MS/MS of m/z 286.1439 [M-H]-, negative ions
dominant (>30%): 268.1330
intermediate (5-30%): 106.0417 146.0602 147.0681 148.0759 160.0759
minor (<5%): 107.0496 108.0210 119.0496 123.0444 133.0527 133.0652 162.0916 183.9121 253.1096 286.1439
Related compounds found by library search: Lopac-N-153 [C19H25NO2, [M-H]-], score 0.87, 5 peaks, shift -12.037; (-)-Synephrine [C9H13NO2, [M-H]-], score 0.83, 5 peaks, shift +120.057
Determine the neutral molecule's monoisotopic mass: 287.1521
Molecular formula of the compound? C17H21NO3
Which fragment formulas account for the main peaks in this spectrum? 268.1330 C17H18NO2-; 160.0759 C10H10NO-; 148.0759 C9H10NO-; 147.0681 C9H9NO-; 106.0417 C7H6O-
What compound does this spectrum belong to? ritodrine
Putative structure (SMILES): CC(NCCc1ccc(O)cc1)C(O)c1ccc(O)cc1
MS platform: Orbitrap ID-X
CE: 30% (normalized)
